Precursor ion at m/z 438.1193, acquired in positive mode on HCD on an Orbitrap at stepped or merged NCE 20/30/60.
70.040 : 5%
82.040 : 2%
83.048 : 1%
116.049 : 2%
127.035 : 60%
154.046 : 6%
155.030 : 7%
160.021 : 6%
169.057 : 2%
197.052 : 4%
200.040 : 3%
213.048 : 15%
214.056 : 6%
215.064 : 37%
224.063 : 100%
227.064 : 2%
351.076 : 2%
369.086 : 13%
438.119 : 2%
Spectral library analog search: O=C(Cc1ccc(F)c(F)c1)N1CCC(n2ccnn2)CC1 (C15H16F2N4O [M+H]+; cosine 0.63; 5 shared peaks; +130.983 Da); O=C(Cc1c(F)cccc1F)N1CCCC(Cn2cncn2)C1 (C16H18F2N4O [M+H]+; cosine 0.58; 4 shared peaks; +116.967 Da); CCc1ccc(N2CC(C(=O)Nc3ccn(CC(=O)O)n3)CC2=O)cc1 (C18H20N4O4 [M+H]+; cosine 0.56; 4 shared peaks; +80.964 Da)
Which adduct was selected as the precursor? [M+H]+
Monoisotopic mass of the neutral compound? 437.1122
Chemical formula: C22H17F2N5OS
Identify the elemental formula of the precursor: C22H18F2N5OS+
Main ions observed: 369.086 C20H15F2N2OS+, 224.063 C10H8F2N3O+, 215.064 C12H11N2S+, 213.048 C12H9N2S+, 160.021 C9H6NS+, 155.030 C8H5F2O+, 127.035 C7H5F2+, 70.040 C2H4N3+
What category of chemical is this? Benzene and substituted derivatives / Phenylpropanes
Elucidated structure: CC(c1nc(-c2ccc(C#N)cc2)cs1)C(O)(Cn1cncn1)c1cc(F)ccc1F
Library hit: Isavuconazole
